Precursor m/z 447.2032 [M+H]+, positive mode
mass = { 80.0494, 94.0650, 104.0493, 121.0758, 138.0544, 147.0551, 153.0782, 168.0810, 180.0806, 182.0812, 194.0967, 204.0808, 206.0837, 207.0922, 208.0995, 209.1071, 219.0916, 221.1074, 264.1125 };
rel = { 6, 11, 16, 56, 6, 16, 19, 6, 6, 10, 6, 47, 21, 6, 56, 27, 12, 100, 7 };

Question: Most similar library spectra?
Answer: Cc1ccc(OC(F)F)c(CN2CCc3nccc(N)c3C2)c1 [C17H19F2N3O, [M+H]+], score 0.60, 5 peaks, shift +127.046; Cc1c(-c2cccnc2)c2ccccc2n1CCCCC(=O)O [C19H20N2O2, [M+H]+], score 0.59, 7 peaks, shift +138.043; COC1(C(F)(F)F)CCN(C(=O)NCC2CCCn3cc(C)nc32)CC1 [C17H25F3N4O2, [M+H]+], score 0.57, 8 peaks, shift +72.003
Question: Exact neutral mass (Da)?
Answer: 446.1954
Question: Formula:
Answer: C25H26N4O4
Question: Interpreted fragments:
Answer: 221.1074 C15H13N2+; 209.1071 C14H13N2+; 208.0995 C14H12N2+; 206.0837 C14H10N2+; 204.0808 C15H10N+; 147.0551 C8H7N2O+; 121.0758 C7H9N2+; 104.0493 C7H6N+
Question: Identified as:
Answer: 1-[2-(1H-INDOL-3-YL)-2-(PYRIDIN-3-YL)ETHYL]-3-(3,4,5-TRIMETHOXYPHENYL)UREA
Question: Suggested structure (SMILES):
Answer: COc1cc(NC(=O)NCC(c2cccnc2)c2c[nH]c3ccccc23)cc(OC)c1OC
Question: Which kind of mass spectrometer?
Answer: Orbitrap ID-X
Question: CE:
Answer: NCE 60%
